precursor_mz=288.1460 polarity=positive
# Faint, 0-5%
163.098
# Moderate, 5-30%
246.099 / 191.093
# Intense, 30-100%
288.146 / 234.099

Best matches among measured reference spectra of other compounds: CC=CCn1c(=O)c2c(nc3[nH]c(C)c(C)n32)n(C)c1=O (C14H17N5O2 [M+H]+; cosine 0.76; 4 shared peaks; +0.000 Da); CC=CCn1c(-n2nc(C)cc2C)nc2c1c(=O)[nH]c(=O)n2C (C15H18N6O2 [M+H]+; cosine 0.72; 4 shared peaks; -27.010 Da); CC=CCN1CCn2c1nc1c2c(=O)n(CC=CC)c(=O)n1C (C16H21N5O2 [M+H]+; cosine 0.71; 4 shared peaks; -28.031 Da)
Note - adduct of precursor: [M+H]+
Formula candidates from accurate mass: C9H20F3N5S (-1.5 ppm), C8H23Cl2N7 (-1.7 ppm), C14H17N5O2 (+1.7 ppm), C11H21ClF3N3 (+3.9 ppm), C9H17F4N5O (+6.3 ppm); 18 CHNOPSFCl formulas within 10 ppm
Provide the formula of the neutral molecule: C14H17N5O2
Peak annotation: 246.099 C11H12N5O2+; 234.099 C10H12N5O2+
Give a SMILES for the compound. CC=CCn1c(=O)c2c(nc3n(C)c(C)cn23)n(C)c1=O
Which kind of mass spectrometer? Bruker timsTOF Pro 2
Collision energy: 20 eV
CCS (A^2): 163.7
